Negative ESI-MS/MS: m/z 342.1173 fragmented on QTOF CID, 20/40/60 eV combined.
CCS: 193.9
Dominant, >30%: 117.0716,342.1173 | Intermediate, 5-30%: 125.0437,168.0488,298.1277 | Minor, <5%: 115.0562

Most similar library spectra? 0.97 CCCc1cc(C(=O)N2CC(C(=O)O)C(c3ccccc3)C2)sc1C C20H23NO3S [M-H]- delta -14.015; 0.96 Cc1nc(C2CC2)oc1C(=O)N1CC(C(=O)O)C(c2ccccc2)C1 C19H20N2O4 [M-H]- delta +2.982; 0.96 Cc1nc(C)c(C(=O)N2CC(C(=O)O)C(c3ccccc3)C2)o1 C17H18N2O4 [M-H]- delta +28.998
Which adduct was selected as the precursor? [M-H]-
Top-ranked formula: C19H21NO3S
Q: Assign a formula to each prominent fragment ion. 298.1277 C18H20NOS-; 168.0488 C8H10NOS-; 125.0437 C7H9S-; 117.0716 C9H9-; 115.0562 C9H7-
Tentative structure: CCc1sc(C(=O)N2CC(C(=O)O)C(c3ccccc3)C2)cc1C
